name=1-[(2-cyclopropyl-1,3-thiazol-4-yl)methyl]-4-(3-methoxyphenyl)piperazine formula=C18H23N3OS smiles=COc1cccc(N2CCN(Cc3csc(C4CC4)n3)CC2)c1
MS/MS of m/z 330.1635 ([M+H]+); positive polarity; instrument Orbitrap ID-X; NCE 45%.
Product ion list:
56.0492	24
68.0491	39
70.9946	165
136.0753	63
138.0368	999
150.0910	602
162.0911	25
177.1020	25
188.0165	46
191.1177	96
192.1254	88
330.1638	26
